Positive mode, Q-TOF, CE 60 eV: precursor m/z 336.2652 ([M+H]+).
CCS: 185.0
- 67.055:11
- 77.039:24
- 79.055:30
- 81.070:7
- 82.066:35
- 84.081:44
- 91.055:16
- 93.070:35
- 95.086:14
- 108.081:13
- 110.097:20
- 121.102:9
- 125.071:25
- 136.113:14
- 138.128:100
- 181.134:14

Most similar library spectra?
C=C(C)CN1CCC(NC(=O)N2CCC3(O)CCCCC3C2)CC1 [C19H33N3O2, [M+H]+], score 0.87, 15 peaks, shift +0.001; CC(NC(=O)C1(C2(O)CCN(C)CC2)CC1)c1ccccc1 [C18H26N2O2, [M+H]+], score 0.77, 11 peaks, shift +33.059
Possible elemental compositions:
C19H33N3O2 (+1.9 ppm), C18H38ClNO2 (-3.5 ppm), C16H37N3O2S (-8.1 ppm), C17H32F3N3 (+9.2 ppm), C15H29N9 (+9.9 ppm); 11 CHNOPSFCl formulas within 10 ppm
MolecularFormula:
C19H33N3O2
What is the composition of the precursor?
C19H34N3O2+
What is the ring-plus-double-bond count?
5
Suggested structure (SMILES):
C=C(C)CN1CCC(NC(=O)NC2CCOC23CCCCC3)CC1
